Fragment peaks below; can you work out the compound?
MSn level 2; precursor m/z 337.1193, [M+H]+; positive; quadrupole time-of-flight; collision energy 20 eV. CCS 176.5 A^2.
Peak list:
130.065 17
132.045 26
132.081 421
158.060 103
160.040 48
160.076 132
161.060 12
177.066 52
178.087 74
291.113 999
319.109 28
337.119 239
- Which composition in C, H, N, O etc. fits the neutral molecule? C19H16N2O4
- Name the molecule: 2-[2-(1,2-benzoxazol-3-yl)acetyl]-1,2,3,4-tetrahydroisoquinoline-4-carboxylic acid
- Molecular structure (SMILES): O=C(O)C1CN(C(=O)Cc2noc3ccccc23)Cc2ccccc21
